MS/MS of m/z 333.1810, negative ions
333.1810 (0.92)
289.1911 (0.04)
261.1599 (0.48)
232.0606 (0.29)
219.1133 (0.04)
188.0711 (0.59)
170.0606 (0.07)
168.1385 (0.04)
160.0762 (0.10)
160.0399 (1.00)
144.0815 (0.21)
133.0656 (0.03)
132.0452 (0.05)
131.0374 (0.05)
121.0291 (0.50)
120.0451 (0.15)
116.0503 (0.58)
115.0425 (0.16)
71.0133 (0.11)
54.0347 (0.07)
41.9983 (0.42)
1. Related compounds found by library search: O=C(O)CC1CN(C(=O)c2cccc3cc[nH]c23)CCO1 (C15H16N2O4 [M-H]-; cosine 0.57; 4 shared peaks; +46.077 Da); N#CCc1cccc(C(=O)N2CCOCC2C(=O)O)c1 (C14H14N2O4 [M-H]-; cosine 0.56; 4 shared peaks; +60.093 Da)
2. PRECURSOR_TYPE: [M-H]-
3. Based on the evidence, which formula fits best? C18H26N2O4
4. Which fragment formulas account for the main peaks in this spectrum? 261.1599 C15H21N2O2-, 188.0711 C11H10NO2-, 160.0399 C9H6NO2-, 116.0503 C8H6N-, 41.9983 CNO-
5. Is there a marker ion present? 41.9983 = cyanate
6. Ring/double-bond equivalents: 7
7. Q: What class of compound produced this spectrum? Carboxylic acids and derivatives / Amino acids, peptides, and analogues
8. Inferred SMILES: CCCN(CCC)C(=O)C(CCC(=O)O)NC(=O)c1ccccc1
9. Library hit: proglumide
10. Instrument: Orbitrap ID-X, MSn scans merged into one pseudo-MS2
11. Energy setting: merged NCE 20/30/40/60
